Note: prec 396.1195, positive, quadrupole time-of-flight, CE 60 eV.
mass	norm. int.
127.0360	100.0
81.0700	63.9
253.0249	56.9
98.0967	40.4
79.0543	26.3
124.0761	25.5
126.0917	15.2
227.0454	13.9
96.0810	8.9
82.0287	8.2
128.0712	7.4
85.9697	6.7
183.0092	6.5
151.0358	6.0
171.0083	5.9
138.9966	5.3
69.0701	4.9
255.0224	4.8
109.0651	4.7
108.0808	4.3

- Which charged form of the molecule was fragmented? [M+H]+
- Best-fit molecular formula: C18H19F2N3O3S
- Identify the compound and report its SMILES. CC1CN(C(=O)Nc2ncc(Cc3ccc(F)c(F)c3)s2)CCC1C(=O)O
